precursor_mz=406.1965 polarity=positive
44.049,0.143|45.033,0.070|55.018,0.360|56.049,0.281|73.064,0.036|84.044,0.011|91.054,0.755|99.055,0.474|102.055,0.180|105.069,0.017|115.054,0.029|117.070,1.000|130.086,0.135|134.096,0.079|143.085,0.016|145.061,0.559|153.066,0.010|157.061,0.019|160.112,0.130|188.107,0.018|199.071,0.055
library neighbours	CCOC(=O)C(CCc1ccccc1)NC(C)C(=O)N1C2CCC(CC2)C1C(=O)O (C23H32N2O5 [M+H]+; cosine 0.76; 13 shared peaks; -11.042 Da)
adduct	[M+H]+
formula	C20H27N3O6
precursor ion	C20H28N3O6+
fragments	145.061 C5H9N2O3+, 117.070 C9H9+, 99.055 C4H7N2O+, 91.054 C7H7+, 55.018 C3H3O+
rdbe	9
class	Organic acids and derivatives > Carboxylic acids and derivatives > Amino acids, peptides, and analogues
name	imidapril
smiles	CCOC(=O)C(CCc1ccccc1)NC(C)C(=O)N1C(=O)N(C)CC1C(=O)O
instrument	Orbitrap ID-X
collision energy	NCE 60%
